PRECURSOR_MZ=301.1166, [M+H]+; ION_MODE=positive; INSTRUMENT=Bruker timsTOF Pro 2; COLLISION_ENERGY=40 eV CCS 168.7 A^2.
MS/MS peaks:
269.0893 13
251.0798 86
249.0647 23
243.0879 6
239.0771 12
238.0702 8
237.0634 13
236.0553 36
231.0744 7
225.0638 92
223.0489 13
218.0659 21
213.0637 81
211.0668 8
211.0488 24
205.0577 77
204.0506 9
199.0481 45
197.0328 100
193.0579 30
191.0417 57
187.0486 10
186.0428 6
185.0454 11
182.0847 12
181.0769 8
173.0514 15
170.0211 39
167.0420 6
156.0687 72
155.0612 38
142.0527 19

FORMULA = C14H15F3N2O2
SMILES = COC1CC(CO)N(c2ccc(C#N)c(C(F)(F)F)c2)C1
